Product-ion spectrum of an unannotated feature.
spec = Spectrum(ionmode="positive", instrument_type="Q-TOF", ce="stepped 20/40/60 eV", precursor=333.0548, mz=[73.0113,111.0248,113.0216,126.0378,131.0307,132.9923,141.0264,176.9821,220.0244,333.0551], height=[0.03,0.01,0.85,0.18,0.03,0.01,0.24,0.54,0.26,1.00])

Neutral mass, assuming [M+H]+: 333.0548 - 1.0073 = 332.0475 Da.
Of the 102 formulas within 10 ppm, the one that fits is C13H14F2N2O2S2 (+3.2 ppm, RDBE 7).
With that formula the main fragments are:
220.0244 C8H8F2NO2S+, loss of C5H7NS
176.9821 C6H3F2O2S+, loss of C7H12N2S
Spectrum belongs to 3,4-difluoro-N-methyl-N-[2-(5-methyl-1,3-thiazol-2-yl)ethyl]benzene-1-sulfonamide (C13H14F2N2O2S2); structure given as Cc1cnc(CCN(C)S(=O)(=O)c2ccc(F)c(F)c2)s1.
